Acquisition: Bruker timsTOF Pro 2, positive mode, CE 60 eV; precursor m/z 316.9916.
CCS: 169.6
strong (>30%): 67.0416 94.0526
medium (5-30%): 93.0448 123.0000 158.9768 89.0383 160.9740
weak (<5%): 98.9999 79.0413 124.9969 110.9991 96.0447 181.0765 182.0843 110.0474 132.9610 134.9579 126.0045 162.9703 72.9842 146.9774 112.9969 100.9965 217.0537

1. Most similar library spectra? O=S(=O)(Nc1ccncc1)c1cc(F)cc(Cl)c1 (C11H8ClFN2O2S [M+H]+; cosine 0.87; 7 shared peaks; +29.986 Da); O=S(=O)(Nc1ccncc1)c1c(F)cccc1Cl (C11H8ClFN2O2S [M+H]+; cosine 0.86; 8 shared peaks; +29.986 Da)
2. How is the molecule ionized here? [M+H]+
3. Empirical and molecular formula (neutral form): C12H10Cl2N2O2S
4. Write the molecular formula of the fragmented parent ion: C12H11Cl2N2O2S+
5. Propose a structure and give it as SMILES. Cc1cc(S(=O)(=O)Nc2ccncc2)c(Cl)cc1Cl
